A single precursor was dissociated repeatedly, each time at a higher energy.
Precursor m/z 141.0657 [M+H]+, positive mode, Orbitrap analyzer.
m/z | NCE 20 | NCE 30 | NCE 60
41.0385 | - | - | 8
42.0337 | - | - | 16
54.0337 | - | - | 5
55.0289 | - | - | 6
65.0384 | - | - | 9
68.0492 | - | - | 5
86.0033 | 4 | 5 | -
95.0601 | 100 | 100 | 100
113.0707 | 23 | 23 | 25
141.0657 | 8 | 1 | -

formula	C6H8N2O2
smiles	Cc1cc(CC(=O)O)n[nH]1
